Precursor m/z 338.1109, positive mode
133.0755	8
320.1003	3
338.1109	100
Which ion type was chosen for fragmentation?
[M+H]+
What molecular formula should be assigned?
C16H14F3N3O2
Annotate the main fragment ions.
133.0755 C8H9N2+
Structure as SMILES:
Cc1cc(C(=O)Nc2ccccc2OC(F)(F)F)nc(C2CC2)n1
MS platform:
Orbitrap ID-X
Energy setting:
20% (normalized)
